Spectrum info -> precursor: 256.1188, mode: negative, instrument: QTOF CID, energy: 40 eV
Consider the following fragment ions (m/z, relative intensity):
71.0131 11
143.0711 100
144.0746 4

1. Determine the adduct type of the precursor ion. [M-H]-
2. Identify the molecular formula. C12H19NO5
3. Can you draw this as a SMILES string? CC(OCC1CC1)C(=O)N1CCOCC1C(=O)O
